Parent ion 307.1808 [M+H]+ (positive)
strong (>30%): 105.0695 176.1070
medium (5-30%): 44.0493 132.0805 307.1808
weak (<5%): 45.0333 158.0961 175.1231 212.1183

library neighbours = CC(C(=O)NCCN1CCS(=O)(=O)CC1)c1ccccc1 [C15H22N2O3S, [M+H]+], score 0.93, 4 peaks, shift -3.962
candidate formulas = C20H22N2O (+1.0 ppm), C7H21F3N8O2 (-1.4 ppm), C18H27O2P (-4.4 ppm), C10H23FN8S (-5.0 ppm); 10 CHNOPSFCl formulas within 5 ppm
formula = C20H22N2O
fragments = 176.1070 C11H14NO+, 105.0695 C8H9+, 44.0493 C2H6N+
groups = amide; benzene ring; indole
smiles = Cc1cccc(CC(=O)NCCn2c(C)cc3ccccc32)c1
instrument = Orbitrap ID-X
collision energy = merged NCE 20/30/60
